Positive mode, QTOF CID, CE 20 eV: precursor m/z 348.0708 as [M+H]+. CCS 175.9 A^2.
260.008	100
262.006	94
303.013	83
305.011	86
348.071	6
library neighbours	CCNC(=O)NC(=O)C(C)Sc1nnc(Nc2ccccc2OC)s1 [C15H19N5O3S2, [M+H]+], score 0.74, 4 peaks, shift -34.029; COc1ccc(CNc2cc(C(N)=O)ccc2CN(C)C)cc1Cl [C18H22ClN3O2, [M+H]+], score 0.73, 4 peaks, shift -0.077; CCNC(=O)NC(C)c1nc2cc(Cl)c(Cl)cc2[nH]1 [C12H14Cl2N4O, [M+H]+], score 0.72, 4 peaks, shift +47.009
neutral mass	347.0633
formula	C16H18BrN3O
groups	urea; benzene ring; pyridine; aryl bromide
name	1-[1-(4-bromophenyl)-2-(pyridin-2-yl)ethyl]-3,3-dimethylurea
smiles	CN(C)C(=O)NC(Cc1ccccn1)c1ccc(Br)cc1
